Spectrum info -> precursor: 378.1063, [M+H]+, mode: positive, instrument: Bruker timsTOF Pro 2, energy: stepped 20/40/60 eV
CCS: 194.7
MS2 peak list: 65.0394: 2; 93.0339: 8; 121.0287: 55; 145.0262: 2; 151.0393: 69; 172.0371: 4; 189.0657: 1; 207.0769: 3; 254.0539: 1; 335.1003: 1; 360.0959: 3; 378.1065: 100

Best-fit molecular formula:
C18H14F3N3O3
Any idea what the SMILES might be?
O=C(Nc1cnn(-c2cccc(C(F)(F)F)c2)c1)c1occ2c1CCOC2
